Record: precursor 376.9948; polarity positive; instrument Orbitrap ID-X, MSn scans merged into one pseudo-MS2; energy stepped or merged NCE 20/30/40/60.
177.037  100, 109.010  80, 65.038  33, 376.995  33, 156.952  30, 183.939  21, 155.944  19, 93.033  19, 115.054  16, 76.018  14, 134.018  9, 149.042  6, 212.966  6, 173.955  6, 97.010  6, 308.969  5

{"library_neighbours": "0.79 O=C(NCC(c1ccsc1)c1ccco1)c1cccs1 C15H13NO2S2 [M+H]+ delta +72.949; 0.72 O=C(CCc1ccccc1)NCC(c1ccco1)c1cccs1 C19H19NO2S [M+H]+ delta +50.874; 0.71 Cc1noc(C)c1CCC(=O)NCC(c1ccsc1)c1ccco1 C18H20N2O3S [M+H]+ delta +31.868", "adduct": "[M+H]+", "formula": "C16H13BrN2O2S", "name": "5-bromo-N-[2-(furan-2-yl)-2-(thiophen-3-yl)ethyl]pyridine-3-carboxamide", "smiles": "O=C(NCC(c1ccsc1)c1ccco1)c1cncc(Br)c1"}
